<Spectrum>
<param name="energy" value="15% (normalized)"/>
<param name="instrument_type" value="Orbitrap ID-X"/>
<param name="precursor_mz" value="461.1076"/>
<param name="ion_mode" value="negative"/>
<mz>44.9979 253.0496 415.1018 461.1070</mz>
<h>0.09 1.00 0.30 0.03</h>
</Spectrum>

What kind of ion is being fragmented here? [M+HCOO]-. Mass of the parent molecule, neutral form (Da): 416.1107. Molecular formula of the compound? C21H20O9. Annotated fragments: 415.1018 C21H19O9-; 253.0496 C15H9O4-; 44.9979 CHO2-. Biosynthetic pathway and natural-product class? Shikimates and Phenylpropanoids > Isoflavonoids. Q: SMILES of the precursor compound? C1(O)C(CO)OC(Oc2ccc3c(=O)c(-c4ccc(O)cc4)coc3c2)C(O)C1O. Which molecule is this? Daidzin. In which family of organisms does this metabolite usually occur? Fabaceae.
